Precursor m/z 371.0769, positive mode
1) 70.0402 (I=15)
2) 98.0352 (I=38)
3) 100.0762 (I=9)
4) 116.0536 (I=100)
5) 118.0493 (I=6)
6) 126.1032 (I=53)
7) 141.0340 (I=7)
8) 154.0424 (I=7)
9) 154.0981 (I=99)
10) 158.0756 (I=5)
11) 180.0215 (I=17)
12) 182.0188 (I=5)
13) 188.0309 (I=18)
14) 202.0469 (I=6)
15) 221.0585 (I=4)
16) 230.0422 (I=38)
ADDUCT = [M+H]+
NEUTRAL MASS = 370.0689
FORMULA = C15H19ClN4OS2
RDBE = 8
SMILES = Cc1ccc(NC(=O)CSc2nnc(NCC(C)C)s2)c(Cl)c1
INSTRUMENT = Bruker timsTOF Pro 2
COLLISION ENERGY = 40 eV
CCS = 194.2
